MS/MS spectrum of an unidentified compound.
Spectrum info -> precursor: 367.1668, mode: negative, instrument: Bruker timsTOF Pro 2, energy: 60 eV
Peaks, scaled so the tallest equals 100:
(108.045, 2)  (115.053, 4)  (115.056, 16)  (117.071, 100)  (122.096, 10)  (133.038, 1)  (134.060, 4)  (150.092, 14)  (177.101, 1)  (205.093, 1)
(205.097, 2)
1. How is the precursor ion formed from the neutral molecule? [M-H]-
2. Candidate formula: C21H24N2O4
3. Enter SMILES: c1(C2CN(C(=O)c3cc(O)nc(CC(C)C)c3)CC2C(=O)O)ccccc1
